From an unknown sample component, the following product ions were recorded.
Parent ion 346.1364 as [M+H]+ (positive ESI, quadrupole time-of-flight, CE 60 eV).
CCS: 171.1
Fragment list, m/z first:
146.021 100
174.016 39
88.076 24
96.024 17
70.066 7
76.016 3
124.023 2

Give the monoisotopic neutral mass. 345.1300
Which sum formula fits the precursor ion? C15H19F3N3O3+
Assignment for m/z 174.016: C7H3F3NO+
Provide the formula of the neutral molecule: C15H18F3N3O3
Calc. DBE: 7
Propose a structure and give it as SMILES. CCC(NC(=O)c1cccnc1C(F)(F)F)C(=O)N1CCOCC1
